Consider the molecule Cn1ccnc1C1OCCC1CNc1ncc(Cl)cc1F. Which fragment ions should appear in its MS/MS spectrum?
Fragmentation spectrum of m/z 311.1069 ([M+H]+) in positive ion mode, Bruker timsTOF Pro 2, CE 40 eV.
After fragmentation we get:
high (> 30 %):
153.1027 159.0124 123.0920 135.0921
mid (5–30 %):
122.0843 107.0609 133.0766
low (≤ 5 %):
120.0685
CCS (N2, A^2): 166.8
